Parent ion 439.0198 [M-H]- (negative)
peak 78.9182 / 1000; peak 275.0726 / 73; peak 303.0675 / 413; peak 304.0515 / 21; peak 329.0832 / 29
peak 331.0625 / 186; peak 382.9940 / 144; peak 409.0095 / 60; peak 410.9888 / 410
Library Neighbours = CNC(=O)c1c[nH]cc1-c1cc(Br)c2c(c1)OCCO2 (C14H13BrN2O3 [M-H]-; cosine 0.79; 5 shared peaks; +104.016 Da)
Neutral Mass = 440.0284
Formula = C20H14BrFN4O2
Smiles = Fc1ccc(-c2nc3cnc(Br)cn3c2Nc2ccc3c(c2)OCCO3)cc1
Instrument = Orbitrap ID-X
Collision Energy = NCE 45
